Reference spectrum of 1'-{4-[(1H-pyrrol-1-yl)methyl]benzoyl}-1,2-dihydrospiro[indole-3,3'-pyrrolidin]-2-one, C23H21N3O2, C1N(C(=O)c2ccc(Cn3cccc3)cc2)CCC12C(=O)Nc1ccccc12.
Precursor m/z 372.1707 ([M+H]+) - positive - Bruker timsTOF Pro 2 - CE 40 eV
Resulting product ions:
m/z 90.0466: 3
m/z 118.0419: 13
m/z 129.0702: 6
m/z 154.0657: 6
m/z 155.0733: 4
m/z 156.0813: 20
m/z 166.0657: 8
m/z 183.0683: 4
m/z 184.0765: 100
